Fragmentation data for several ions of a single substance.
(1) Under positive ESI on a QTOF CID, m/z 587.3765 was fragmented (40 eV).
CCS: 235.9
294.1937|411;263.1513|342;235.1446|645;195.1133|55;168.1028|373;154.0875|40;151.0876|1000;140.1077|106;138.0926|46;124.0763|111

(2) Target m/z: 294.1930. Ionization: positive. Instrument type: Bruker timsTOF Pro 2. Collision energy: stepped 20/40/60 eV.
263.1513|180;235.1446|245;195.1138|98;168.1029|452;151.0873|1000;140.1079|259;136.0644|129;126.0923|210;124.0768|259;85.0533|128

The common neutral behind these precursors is 293.1846 from 587.3765 as [2M+H]+; 293.1857 from 294.1930 as [M+H]+.
{"formula": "C14H23N5O2", "fragments": "from the [M+H]+ precursor, 263.1513 C13H19N4O2+; 168.1029 C9H14NO2+; 140.1079 C8H14NO+; 126.0923 C7H12NO+; 124.0768 C7H10NO+", "smiles": "CNC(C)c1cn(CC(=O)N2CCOCC2C2CC2)nn1"}
